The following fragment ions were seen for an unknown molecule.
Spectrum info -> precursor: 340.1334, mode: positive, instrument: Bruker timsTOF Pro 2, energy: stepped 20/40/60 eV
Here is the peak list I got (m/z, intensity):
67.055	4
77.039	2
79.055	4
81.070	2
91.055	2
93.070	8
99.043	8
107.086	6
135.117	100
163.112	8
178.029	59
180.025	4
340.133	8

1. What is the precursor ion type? [M+H]+
2. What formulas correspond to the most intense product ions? 163.112 C11H15O+; 135.117 C10H15+; 93.070 C7H9+
3. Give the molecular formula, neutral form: C15H21N3O4S
4. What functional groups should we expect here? amide
5. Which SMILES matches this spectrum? O=S(C)(=O)Cc1noc(NC(=O)C2C3CC4CC(C3)CC2C4)n1
